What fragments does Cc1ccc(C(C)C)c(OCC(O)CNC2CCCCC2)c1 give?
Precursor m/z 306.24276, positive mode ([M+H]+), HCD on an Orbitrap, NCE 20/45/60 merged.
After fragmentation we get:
above 30% of base peak: 306.24279 [C19H32NO2+] | 5-30%: 55.05401 [C4H7+]	56.04929 [C3H6N+]	74.05977 [C3H8NO+]	83.08524 [C6H11+]	119.08522 [C9H11+]	147.08015 [C10H11O+]	189.12721 [C13H17O+]
